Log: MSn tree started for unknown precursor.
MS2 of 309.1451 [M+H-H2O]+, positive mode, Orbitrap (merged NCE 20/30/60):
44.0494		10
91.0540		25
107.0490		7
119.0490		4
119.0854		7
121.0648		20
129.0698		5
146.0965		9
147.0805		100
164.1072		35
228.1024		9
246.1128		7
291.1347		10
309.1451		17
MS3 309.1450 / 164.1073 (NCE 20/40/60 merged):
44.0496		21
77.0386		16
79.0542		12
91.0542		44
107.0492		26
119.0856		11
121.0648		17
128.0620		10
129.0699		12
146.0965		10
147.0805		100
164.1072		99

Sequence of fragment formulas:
C15H21N2O5+, minus C5H7NO4 gives C10H14NO+
FORMULA: C15H22N2O6
SMILES: CC(NC(=O)C(N)CC(O)C(=O)O)C(O)C12CC1CC=CC2=O
